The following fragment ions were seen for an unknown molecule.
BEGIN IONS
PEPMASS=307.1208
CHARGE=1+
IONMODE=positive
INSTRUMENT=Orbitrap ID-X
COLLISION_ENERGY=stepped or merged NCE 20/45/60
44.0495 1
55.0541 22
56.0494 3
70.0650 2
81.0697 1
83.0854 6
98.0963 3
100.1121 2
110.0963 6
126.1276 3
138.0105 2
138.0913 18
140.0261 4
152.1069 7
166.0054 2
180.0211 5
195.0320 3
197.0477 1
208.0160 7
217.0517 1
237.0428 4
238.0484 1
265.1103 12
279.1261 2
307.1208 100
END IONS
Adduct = [M+H]+
Formula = C16H19ClN2O2
Smiles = O=C1CC(N2CCCCCC2)C(=O)N1c1ccc(Cl)cc1
